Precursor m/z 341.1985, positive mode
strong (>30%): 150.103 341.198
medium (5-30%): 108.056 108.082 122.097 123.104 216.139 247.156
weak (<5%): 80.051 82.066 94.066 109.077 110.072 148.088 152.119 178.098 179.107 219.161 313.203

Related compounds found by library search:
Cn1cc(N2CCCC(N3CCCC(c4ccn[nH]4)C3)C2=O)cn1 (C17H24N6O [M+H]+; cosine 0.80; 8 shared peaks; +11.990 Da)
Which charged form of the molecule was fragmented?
[M+H]+
Predicted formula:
C19H24N4O2
Annotate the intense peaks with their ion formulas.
247.156 C13H19N4O+, 216.139 C14H18NO+, 150.103 C8H12N3+
What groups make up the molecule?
lactam, tertiary amine, benzene ring, pyrrolidine, pyrazole
Assigned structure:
c1c(N2CCCC(N3CCC(Oc4ccccc4)C3)C2=O)cnn1C
Instrument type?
Bruker timsTOF Pro 2
Collision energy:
stepped 20/40/60 eV
Collision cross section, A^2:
186.8
